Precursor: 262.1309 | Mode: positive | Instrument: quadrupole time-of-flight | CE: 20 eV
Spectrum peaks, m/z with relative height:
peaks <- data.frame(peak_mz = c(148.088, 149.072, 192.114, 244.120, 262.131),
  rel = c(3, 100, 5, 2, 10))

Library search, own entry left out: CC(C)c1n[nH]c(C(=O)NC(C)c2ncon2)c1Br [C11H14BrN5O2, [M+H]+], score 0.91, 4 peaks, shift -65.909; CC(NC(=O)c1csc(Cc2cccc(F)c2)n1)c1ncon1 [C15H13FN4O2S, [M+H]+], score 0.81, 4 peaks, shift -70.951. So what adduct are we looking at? [M+H]+. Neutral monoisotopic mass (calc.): 261.1226. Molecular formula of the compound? C12H15N5O2. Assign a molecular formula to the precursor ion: C12H16N5O2+. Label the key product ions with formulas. 192.114 C10H14N3O+; 149.072 C8H9N2O+. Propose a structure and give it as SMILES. CC(NC(=O)c1[nH]nc2c1CCCC2)c1ncon1.
